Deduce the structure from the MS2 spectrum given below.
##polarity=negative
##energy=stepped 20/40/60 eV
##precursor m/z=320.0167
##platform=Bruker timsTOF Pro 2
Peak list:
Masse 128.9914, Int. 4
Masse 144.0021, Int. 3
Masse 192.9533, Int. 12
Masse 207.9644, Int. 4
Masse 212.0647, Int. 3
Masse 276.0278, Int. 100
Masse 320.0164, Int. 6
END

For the [M-H]- case the neutral comes to 320.0167 + 1.0073 = 321.0240 Da.
85 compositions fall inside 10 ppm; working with C12H13ClFNO4S (+0.6 ppm; RDBE 6).
How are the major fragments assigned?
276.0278 C11H12ClFNO2S-, loss of carbon dioxide (CO2)
207.9644 C6H4ClFNO2S-, loss of C6H8O2
192.9533 C6H3ClFO2S-, loss of C6H9NO2
128.9914 C6H3ClF-, loss of C6H9NO4S
The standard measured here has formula C12H13ClFNO4S and structure O=C(O)C1CCCN(S(=O)(=O)c2cc(F)cc(Cl)c2)C1.
